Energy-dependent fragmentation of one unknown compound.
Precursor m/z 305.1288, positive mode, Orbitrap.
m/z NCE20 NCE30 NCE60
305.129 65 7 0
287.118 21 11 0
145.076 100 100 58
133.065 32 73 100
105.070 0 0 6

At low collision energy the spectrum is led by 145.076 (C9H9N2+); at high energy, 133.065 (C9H9O+) takes over.
{"adduct": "[M+H]+", "fragments": "287.118 C19H15N2O+; 145.076 C9H9N2+; 133.065 C9H9O+", "formula": "C19H16N2O2", "smiles": "O=C(Cc1ccc2c(c1)CCO2)Nc1cccc2cccnc12"}
